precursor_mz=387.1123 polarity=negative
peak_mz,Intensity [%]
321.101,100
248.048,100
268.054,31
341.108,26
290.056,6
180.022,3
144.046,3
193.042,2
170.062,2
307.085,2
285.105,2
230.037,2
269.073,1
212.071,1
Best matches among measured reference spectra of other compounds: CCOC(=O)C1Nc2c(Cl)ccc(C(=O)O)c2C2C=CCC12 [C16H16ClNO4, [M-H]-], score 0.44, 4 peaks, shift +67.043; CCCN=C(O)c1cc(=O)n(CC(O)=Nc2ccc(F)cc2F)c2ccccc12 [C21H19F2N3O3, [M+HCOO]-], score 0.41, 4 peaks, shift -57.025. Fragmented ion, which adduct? [M+HCOO]-. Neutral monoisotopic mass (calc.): 342.1146. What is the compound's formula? C16H20ClFN2O3. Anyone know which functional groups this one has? amide; alcohol; benzene ring; piperidine; aryl fluoride; aryl chloride. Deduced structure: CNC(=O)CC1(O)CCCN(C(=O)c2ccc(C)c(Cl)c2F)C1. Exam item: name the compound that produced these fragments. 2-[1-(3-chloro-2-fluoro-4-methylbenzoyl)-3-hydroxypiperidin-3-yl]-N-methylacetamide. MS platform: Bruker timsTOF Pro 2. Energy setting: 20/40/60 eV combined. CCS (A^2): 184.5.
